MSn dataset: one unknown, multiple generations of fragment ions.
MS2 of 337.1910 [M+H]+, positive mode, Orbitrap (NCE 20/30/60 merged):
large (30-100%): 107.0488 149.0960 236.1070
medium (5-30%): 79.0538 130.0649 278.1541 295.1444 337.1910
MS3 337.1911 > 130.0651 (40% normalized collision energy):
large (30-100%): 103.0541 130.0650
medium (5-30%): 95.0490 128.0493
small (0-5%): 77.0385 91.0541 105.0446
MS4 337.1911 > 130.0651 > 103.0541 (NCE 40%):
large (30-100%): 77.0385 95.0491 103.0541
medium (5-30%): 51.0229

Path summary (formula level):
C21H25N2O2+ -(C12H17NO2)-> C9H8N+ -(CHN)-> C8H7+
{"formula": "C21H24N2O2", "smiles": "CC(C)Oc1cccc(CN(C)C(=O)Cc2c[nH]c3ccccc23)c1"}
